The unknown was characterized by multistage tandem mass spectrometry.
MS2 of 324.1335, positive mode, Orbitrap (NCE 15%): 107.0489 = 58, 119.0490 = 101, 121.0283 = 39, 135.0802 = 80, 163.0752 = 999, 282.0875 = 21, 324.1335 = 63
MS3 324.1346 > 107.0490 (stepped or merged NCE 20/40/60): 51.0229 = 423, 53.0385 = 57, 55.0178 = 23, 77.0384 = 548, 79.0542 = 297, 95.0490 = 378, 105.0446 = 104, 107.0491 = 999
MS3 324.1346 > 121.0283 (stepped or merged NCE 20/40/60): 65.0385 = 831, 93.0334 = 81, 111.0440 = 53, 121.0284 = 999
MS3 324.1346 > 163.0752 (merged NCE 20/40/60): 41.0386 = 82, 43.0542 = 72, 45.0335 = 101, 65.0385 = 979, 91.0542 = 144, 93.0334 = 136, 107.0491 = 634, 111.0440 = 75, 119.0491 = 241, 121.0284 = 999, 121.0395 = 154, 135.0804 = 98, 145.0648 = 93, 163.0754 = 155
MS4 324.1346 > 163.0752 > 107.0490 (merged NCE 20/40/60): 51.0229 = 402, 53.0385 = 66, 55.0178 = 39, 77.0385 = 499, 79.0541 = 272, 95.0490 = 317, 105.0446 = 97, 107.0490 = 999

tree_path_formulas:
C18H18N3O3+ -(C11H11N3O2)-> C7H7O+
C18H18N3O3+ -(C11H13N3O)-> C7H5O2+
C18H18N3O3+ -(C8H7N3O)-> C10H11O2+ -(C3H4O)-> C7H7O+
adduct	[M+H]+
formula	C18H17N3O3
smiles	CCCOc1ccccc1C(=O)Nc1nonc1-c1ccccc1
name	N-(4-phenyl-1,2,5-oxadiazol-3-yl)-2-propoxybenzamide
